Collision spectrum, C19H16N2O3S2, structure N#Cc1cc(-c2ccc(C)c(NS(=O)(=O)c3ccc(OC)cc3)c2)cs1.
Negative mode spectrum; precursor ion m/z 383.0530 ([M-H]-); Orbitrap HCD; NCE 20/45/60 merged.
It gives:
(63.962 12)|(108.021 17)|(155.988 8)|(171.012 44)|(250.032 4)|(289.043 4)|(304.066 5)|(383.051 100)
